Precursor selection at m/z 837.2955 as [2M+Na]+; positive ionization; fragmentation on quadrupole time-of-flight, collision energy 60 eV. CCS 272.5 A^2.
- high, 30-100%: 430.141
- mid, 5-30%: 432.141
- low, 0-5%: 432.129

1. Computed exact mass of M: 407.1515
2. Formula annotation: C19H25N3O5S
3. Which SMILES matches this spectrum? CCOc1ccccc1N1CCN(C(=O)c2c(C)oc(C)c2S(N)(=O)=O)CC1
